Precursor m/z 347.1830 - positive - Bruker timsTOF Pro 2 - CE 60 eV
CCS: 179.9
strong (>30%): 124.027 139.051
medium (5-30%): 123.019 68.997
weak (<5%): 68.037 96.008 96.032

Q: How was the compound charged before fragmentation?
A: [M+H]+
Q: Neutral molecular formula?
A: C16H22N6O3
Q: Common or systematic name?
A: 2-(dimethylamino)-6-[1-(5-methoxy-1-methyl-1H-pyrazole-4-carbonyl)pyrrolidin-3-yl]pyrimidin-4-ol
Q: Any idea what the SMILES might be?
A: COc1c(C(=O)N2CCC(c3cc(O)nc(N(C)C)n3)C2)cnn1C
